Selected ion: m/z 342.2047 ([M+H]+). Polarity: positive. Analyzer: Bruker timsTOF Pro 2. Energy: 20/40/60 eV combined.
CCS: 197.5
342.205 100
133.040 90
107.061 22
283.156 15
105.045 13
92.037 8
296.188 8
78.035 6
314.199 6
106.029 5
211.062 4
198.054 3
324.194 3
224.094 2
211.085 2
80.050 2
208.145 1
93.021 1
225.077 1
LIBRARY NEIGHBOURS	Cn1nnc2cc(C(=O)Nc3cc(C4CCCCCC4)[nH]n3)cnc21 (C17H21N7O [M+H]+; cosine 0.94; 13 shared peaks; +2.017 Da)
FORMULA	C17H23N7O
RDBE	10
GROUPS	amide; pyridine; pyrazole
SMILES	CC(Cc1cc(NC(=O)c2cnc3c(c2)nnn3C)[nH]n1)C(C)(C)C
